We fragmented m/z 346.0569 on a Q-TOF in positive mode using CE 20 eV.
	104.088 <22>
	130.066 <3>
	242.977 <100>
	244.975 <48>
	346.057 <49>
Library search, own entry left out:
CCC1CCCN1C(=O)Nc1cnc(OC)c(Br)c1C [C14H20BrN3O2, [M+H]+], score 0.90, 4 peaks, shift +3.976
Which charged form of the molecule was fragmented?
[M+H]+
Suggest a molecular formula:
C13H17BrFN3O2
PRECURSOR_FORMULA:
C13H18BrFN3O2+
Which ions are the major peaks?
242.977 C8H8BrN2O2+, 130.066 C6H9FNO+, 104.088 C5H11FN+
Which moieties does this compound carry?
methoxy; urea; pyridine; pyrrolidine; aryl bromide
Best-matching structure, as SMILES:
COc1ncc(NC(=O)N2CCC(CF)C2)c(C)c1Br
Identified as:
N-(5-bromo-6-methoxy-4-methylpyridin-3-yl)-3-(fluoromethyl)pyrrolidine-1-carboxamide
